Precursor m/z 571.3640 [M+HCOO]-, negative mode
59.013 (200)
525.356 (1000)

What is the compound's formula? C33H50O5
What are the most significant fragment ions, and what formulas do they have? 525.356 C33H49O5-, 59.013 C2H3O2-
Which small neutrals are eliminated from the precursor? CH2O2 (formic acid from the adduct) to 525.356
Which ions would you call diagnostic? 59.013 = acetate or sugar cross-ring ion
Sum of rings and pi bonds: 9
Which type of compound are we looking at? Lipids and lipid-like molecules > Prenol lipids > Triterpenoids
Biosynthetic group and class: Terpenoids / Triterpenoids / Lanostane, Tirucallane and Euphane triterpenoids
Translate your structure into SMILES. C=C(CCC(C(=O)O)C1C(O)CC2(C)C3=CCC4C(C)(CCC(OC(C)=O)C4(C)C)C3=CCC12C)C(C)C
Compound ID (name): dehydropachymic acid
MS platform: Orbitrap ID-X
CE: NCE 15/20/60 merged
